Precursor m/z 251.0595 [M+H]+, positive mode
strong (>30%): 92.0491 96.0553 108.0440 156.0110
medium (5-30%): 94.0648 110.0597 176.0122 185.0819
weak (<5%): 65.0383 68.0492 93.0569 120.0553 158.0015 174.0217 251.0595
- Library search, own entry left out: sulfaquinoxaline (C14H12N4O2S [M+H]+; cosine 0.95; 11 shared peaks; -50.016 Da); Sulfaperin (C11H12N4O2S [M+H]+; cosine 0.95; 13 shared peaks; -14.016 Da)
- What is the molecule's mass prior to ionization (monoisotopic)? 250.0524
- State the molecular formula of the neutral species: C10H10N4O2S
- Fragment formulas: 156.0110 C6H6NO2S+, 96.0553 C4H6N3+, 92.0491 C6H6N+
- Anyone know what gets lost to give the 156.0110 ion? C4H5N3
- Chemical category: Benzenesulfonamides
- Name: sulfadiazine
- Structure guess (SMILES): Nc1ccc(S(=O)(=O)Nc2ncccn2)cc1
- MS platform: Orbitrap ID-X
- Energy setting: NCE 30%
